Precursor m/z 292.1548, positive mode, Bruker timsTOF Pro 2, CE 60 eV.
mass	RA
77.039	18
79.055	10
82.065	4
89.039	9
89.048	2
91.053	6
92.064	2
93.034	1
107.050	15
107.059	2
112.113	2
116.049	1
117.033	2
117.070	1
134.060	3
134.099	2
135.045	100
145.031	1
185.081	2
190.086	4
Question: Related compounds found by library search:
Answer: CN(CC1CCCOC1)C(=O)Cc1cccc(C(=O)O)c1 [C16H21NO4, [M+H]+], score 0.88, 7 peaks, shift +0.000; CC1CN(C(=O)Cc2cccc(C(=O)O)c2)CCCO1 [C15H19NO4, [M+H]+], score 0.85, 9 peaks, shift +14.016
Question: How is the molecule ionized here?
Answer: [M+H]+
Question: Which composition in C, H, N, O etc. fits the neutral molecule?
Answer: C16H21NO4
Question: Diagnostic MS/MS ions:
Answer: 91.053 = benzyl/tropylium, 77.039 = phenyl
Question: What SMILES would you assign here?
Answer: CCN(C(=O)Cc1cccc(C(=O)O)c1)C1CCCOC1
